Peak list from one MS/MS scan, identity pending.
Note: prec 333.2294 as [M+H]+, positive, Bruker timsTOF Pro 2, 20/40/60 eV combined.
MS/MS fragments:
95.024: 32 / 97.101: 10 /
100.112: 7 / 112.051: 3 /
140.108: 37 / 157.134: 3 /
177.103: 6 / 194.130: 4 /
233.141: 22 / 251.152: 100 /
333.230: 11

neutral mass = 332.2212
precursor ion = C18H29N4O2+
fragments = 251.152 C12H19N4O2+, 233.141 C12H17N4O+, 140.108 C8H14NO+, 97.101 C7H13+, 95.024 C4H3N2O+
formula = C18H28N4O2
rdbe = 7
groups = amide, lactam, pyrazole
smiles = CCC1(CC)CNC(=O)C1NC(=O)c1ccn(C2CCCCC2)n1
